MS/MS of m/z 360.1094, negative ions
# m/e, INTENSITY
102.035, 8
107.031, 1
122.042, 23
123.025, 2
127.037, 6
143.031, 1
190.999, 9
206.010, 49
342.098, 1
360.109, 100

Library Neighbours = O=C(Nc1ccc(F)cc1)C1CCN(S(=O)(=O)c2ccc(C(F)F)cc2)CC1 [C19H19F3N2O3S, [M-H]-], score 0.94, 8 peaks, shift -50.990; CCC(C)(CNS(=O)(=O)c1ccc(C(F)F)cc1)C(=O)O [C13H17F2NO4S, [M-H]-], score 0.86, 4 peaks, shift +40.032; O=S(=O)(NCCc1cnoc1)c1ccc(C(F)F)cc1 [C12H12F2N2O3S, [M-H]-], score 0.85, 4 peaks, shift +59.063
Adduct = [M-H]-
Formula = C16H21F2NO4S
Precursor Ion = C16H20F2NO4S-
Fragments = 206.010 C7H6F2NO2S-, 190.999 C7H5F2O2S-, 127.037 C7H5F2-
Name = 2-[4-(difluoromethyl)benzenesulfonamido]cyclooctane-1-carboxylic acid
Smiles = O=C(O)C1CCCCCCC1NS(=O)(=O)c1ccc(C(F)F)cc1
Instrument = Bruker timsTOF Pro 2
Collision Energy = 20/40/60 eV combined
Ccs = 179.3
